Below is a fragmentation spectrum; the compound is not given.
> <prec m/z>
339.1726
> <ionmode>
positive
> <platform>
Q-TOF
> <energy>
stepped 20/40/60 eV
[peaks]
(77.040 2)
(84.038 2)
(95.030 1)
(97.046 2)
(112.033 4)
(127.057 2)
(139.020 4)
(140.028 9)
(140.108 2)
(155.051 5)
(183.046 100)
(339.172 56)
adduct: [M+H]+
neutral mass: 338.1642
precursor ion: C17H24FN2O4+
fragments: 183.046 C9H8FO3+, 155.051 C8H8FO2+, 140.028 C7H5FO2+, 139.020 C7H4FO2+, 112.033 C6H5FO+
formula: C17H23FN2O4
rdbe: 7
groups: amide; methoxy; tertiary amine; benzene ring; piperidine; morpholine; aryl fluoride
smiles: COc1cc(F)c(C(=O)N2CCC3OCCN(C)C3C2)cc1OC
